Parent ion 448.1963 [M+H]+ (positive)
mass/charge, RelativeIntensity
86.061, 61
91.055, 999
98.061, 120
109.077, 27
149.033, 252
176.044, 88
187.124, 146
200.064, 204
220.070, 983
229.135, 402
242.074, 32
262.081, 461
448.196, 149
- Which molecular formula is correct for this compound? C22H24F3N5O2
- Proposed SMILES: Cc1nn(Cc2ccccc2)c(C)c1C1COCCN1C(=O)Cn1ccc(C(F)(F)F)n1
- Compound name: 1-[3-(1-benzyl-3,5-dimethyl-1H-pyrazol-4-yl)morpholin-4-yl]-2-[3-(trifluoromethyl)-1H-pyrazol-1-yl]ethan-1-one
- MS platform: Bruker timsTOF Pro 2
- Which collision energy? 40 eV
- CCS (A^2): 193.4
